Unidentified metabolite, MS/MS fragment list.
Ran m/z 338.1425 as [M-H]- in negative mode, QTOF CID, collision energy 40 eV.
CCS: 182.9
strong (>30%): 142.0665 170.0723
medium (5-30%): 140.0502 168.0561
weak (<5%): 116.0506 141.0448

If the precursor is [M-H]-, then M = 338.1425 + 1.0073 = 339.1498 Da.
Mass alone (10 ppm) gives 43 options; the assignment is C18H18FN5O, error +0.7 ppm, RDBE 12.
Can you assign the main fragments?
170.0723 C10H8N3-, loss of C8H9FN2O
168.0561 C10H6N3-, loss of C8H11FN2O
142.0665 C10H8N-, loss of C8H9FN4O
140.0502 C10H6N-, loss of C8H11FN4O
Assign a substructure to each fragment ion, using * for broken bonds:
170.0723 *Nc1ccnn1Cc1ccccc1*
168.0561 *Nc1ccnn1Cc1ccccc1*
In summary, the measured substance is c1cc(NC(=O)NCc2ncccc2C)n(Cc2ccccc2F)n1, of composition C18H18FN5O.
